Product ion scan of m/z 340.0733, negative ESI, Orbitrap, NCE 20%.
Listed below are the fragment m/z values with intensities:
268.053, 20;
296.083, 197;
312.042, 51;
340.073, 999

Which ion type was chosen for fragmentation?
[M-H]-
Formula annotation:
C19H16ClNO3
What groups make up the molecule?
carboxylic acid; alcohol; benzene ring; indole; aryl chloride
Top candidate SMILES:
O=C(O)c1c[nH]c2cc(Cl)c(-c3ccc(C4(O)CCC4)cc3)cc12
